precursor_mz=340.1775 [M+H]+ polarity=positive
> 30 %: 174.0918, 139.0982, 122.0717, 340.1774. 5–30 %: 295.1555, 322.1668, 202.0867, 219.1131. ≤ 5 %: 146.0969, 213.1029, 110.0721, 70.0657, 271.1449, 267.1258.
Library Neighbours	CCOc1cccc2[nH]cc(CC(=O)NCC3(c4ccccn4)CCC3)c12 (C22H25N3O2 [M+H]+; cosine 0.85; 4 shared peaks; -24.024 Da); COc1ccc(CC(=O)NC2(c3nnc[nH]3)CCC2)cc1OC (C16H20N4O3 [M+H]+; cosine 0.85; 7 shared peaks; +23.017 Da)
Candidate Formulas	C9H23FN9O2P (+1.7 ppm), C18H21N5O2 (+2.1 ppm), C15H25ClF3N3 (+3.9 ppm), C16H20F3N5 (+9.3 ppm); 33 CHNOPSFCl formulas within 10 ppm
Formula	C18H21N5O2
Precursor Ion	C18H22N5O2+
Fragments	322.1668 C18H20N5O+, 219.1131 C12H15N2O2+, 202.0867 C12H12NO2+, 174.0918 C11H12NO+, 139.0982 C6H11N4+, 122.0717 C6H8N3+
Neutral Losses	H2O (water) to 322.1668
Smiles	n1c[nH]c(C2(NC(=O)Cc3c[nH]c4cccc(OCC)c34)CCC2)n1
Instrument	Bruker timsTOF Pro 2
Collision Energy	20 eV
Ccs	177.2
